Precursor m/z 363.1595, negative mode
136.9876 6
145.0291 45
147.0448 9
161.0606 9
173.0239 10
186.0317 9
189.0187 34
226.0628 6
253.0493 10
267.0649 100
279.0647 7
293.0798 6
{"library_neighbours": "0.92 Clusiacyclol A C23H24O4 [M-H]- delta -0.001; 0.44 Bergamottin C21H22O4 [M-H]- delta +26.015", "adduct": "[M-H]-", "formula": "C23H24O4", "fragments": "293.0798 C18H13O4-; 279.0647 C17H11O4-; 226.0628 C14H10O3-", "class": "Benzophenones", "np_class": "Polyketides; Phloroglucinols; Acyl phloroglucinols", "smiles": "CC12CCC3C(C1)c1c(cc(O)c(C(=O)c4ccccc4)c1OC3(C)C)O2", "name": "Clusiacitran A", "instrument": "Orbitrap ID-X", "collision_energy": "NCE 60"}
